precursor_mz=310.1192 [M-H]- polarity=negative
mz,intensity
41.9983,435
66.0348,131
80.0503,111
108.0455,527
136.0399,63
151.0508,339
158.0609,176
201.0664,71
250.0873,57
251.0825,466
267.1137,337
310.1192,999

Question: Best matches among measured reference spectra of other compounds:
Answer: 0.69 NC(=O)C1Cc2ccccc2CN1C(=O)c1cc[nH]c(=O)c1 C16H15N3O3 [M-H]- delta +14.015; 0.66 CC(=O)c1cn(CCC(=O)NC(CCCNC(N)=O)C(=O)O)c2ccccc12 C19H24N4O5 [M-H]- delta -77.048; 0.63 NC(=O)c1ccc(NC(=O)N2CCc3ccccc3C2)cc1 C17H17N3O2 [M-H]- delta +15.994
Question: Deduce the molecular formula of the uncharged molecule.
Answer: C17H17N3O3
Question: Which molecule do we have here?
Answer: (3S)-2-(2-hydroxy-6-methylpyridine-4-carbonyl)-1,2,3,4-tetrahydroisoquinoline-3-carboxamide
Question: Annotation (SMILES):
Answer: Cc1cc(C(=O)N2Cc3ccccc3CC2C(N)=O)cc(=O)[nH]1
Question: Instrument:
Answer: Orbitrap ID-X, MSn scans merged into one pseudo-MS2
Question: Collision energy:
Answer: stepped or merged NCE 20/30/40/60
